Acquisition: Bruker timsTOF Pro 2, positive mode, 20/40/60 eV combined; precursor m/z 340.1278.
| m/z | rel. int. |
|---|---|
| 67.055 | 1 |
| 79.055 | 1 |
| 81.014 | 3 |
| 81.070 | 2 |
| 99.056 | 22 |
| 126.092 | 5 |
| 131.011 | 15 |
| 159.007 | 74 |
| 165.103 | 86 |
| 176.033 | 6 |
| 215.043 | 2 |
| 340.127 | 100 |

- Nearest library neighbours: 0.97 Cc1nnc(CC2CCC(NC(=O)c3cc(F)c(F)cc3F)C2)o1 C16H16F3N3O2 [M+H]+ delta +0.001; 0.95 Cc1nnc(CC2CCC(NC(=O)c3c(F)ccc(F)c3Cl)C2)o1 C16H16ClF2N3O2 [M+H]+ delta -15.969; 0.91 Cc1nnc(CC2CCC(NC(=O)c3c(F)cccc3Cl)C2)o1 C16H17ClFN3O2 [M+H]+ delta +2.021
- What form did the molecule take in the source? [M+H]+
- Neutral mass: 339.1195
- Molecular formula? C16H16F3N3O2
- Key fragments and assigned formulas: 176.033 C7H5F3NO+; 159.007 C7H2F3O+; 131.011 C6H2F3+; 126.092 C7H12NO+; 99.056 C4H7N2O+
- Best-matching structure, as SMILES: Cc1nnc(CC2CCC(NC(=O)c3ccc(F)c(F)c3F)C2)o1
